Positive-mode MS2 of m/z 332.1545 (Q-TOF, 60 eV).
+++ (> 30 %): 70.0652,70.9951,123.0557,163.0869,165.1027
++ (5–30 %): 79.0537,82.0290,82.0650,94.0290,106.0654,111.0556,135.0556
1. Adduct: [M+H]+
2. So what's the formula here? C16H21N5OS
3. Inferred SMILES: c1cnc(N2CCCC2)c(OC2CCN(Cc3csnn3)C2)c1
4. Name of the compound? 2-(pyrrolidin-1-yl)-3-({1-[(1,2,3-thiadiazol-4-yl)methyl]pyrrolidin-3-yl}oxy)pyridine
